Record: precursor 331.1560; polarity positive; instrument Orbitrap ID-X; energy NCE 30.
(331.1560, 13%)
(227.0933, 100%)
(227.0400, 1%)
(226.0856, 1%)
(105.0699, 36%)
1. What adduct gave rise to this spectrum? [M+H]+
2. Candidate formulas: C10H27N4O4PS (-1.0 ppm), C11H27ClN4O3S (-1.6 ppm), C20H18N4O (+2.0 ppm), C13H28Cl2N2O3 (+3.1 ppm), C10H24F2N6S2 (+4.6 ppm); 28 CHNOPSFCl formulas within 5 ppm
3. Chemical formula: C20H18N4O
4. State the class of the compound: Organoheterocyclic compounds > Pyrroles > Substituted pyrroles
5. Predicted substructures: phenol, benzene ring, pyrimidine
6. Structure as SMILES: n1cnc(NC(C)c2ccccc2)c2cc(-c3ccc(O)cc3)[nH]c12
